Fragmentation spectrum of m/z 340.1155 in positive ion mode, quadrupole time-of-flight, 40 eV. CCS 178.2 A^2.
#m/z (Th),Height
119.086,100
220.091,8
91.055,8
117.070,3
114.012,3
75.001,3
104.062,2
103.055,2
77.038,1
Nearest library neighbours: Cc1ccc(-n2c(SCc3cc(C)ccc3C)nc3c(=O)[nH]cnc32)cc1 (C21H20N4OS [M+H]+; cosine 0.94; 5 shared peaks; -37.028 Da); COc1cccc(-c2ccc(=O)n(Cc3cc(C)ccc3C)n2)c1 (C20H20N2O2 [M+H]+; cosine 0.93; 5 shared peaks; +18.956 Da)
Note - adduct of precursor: [M+H]+
Monoisotopic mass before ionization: 339.1075
Based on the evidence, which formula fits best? C15H21N3O2S2
PRECURSOR_FORMULA: C15H22N3O2S2+
Calc. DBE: 7
What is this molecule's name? 5-[(2,6-dimethylphenyl)methanesulfonyl]-N-(2-methylpropyl)-1,3,4-thiadiazol-2-amine
2D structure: c1(S(=O)(=O)Cc2c(C)cccc2C)nnc(NCC(C)C)s1
